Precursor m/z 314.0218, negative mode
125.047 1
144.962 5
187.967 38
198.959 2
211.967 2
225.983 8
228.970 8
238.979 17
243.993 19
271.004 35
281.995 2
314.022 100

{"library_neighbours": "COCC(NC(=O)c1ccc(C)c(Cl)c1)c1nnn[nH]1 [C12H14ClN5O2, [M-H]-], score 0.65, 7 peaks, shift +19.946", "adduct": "[M-H]-", "formula": "C11H11Cl2N5O2", "fragments": "243.993 C10H8Cl2NO2-, 225.983 C10H6Cl2NO-, 187.967 C7H4Cl2NO-", "smiles": "[nH]1nnnc1C(COC)NC(=O)c1cc(Cl)cc(Cl)c1", "instrument": "Bruker timsTOF Pro 2", "collision_energy": "20/40/60 eV combined", "ccs": "182.7"}
